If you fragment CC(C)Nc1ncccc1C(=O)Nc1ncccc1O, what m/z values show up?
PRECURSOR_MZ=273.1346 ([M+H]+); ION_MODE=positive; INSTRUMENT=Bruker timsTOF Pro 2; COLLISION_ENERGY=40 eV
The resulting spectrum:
BIG PEAKS at m/z 145.0768 [C9H9N2+].
MID-SIZE PEAKS at m/z 93.0453 [C5H5N2+]; 111.0558 [C5H7N2O+]; 121.0404 [C6H5N2O+]; 123.0558 [C6H7N2O+]; 163.0873 [C9H11N2O+].
SMALL PEAKS at m/z 104.0503 [C7H6N+].
Ion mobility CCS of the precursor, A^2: 164.4
